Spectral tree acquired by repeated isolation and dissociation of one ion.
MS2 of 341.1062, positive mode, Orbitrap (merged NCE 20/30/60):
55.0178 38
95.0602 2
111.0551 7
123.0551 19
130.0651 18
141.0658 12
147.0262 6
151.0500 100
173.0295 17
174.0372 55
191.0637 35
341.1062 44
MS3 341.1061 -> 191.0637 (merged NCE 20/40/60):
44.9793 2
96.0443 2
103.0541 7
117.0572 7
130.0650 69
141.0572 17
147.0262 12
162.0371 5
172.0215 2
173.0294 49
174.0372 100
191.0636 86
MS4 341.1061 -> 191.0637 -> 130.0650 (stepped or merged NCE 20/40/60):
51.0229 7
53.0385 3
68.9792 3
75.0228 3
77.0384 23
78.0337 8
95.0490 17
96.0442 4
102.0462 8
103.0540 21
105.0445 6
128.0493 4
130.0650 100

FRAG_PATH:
C17H17N4O2S+ -(C7H6N2O2)-> C10H11N2S+ -(CH3NS)-> C9H8N+
1. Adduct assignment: [M+H]+
2. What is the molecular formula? C17H16N4O2S
3. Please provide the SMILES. Cc1cc(=O)n(CC(=O)NCc2cccnc2-c2cccs2)cn1
